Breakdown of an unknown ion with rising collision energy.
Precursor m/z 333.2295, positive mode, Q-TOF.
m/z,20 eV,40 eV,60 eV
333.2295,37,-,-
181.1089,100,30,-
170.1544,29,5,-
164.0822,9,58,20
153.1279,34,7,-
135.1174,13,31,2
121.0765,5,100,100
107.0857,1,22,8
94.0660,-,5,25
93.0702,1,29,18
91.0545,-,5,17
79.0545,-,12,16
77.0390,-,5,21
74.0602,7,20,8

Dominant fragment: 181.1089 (C8H13N4O+) at low energy, 121.0765 (C7H9N2+) at high energy.
Precursor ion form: [M+H]+
Peak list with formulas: 181.1089 C8H13N4O+; 170.1544 C10H20NO+; 164.0822 C8H10N3O+; 153.1279 C10H17O+; 135.1174 C10H15+; 121.0765 C7H9N2+; 107.0857 C8H11+; 94.0660 C6H8N+
So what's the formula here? C18H28N4O2
In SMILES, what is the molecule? O=C(NC1CCc2[nH]ncc2C1)NC1CCOC2(CCCCC2)C1
